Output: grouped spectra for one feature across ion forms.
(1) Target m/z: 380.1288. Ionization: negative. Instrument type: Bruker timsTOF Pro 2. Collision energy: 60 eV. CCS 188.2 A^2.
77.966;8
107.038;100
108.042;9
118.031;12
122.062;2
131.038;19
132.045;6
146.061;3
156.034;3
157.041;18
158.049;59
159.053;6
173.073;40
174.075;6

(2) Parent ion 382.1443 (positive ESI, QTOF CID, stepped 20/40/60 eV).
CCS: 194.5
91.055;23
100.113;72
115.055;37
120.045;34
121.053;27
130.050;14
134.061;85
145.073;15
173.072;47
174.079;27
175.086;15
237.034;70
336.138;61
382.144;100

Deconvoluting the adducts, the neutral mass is 381.1361 from 380.1288 as [M-H]-, 381.1370 from 382.1443 as [M+H]+.
{"formula": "C17H23N3O5S", "fragments": "from the [M-H]- precursor, 173.073 C10H9N2O-, 157.041 C9H5N2O-, 77.966 NO2S-", "smiles": "CCC(C)CC(NS(=O)(=O)c1cnn(-c2ccccc2OC)c1)C(=O)O"}
